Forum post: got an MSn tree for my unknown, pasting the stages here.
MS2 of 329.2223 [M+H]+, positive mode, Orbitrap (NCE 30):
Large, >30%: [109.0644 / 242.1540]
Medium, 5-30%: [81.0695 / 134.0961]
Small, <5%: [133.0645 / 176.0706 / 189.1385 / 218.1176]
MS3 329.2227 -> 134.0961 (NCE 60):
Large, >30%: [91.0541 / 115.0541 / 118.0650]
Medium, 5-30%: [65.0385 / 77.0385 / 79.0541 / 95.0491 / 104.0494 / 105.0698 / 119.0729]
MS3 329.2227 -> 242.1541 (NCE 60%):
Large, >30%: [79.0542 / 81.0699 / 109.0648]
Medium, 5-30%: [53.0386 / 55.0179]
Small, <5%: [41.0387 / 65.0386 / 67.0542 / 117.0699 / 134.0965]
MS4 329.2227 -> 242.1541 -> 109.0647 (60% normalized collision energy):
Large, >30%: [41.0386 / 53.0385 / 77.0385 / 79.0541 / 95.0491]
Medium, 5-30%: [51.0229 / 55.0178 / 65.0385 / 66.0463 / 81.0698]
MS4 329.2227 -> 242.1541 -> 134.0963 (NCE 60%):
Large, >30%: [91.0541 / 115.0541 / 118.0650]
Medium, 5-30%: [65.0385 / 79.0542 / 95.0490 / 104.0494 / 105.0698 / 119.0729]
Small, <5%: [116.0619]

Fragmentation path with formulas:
C20H29N2O2+ -(C11H17NO2)-> C9H12N+
C20H29N2O2+ -(C4H9NO)-> C16H20NO+ -(C9H11N)-> C7H9O+
C20H29N2O2+ -(C4H9NO)-> C16H20NO+ -(C7H8O)-> C9H12N+
What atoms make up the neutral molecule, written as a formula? C20H28N2O2. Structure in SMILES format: Cc1cccc(C(CNC(=O)C2C3CCCC32)N2CCOCC2)c1.
